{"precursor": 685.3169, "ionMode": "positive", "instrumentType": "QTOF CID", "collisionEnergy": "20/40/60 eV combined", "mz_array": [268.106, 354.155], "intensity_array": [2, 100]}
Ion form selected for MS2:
[2M+Na]+
MolecularFormula:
C16H21N5O3
Structure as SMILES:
COCc1n[nH]c(C2CN(C(=O)c3coc(C)n3)CC2C2CC2)n1
